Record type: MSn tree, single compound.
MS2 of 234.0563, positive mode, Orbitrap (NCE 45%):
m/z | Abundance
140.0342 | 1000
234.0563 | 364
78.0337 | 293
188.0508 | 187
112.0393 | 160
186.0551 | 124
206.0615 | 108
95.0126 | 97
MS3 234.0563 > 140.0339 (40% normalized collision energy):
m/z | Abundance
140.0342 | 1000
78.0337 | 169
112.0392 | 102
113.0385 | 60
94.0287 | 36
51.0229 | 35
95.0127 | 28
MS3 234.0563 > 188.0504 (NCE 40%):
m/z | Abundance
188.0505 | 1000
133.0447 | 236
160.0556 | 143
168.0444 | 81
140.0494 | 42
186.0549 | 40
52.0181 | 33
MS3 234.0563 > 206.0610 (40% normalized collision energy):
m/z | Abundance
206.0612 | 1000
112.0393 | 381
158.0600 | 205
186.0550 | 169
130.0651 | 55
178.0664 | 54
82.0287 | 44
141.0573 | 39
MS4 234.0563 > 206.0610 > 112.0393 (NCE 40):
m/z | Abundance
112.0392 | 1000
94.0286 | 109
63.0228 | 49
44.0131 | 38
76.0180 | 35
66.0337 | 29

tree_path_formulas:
C12H9FNO3+ -(C6H3F)-> C6H6NO3+
C12H9FNO3+ -(CH2O2)-> C11H7FNO+
C12H9FNO3+ -(CO)-> C11H9FNO2+ -(C6H3F)-> C5H6NO2+
{"adduct": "[M+H]+", "formula": "C12H8FNO3", "smiles": "O=C(O)c1ccc(Oc2ccccc2F)nc1"}
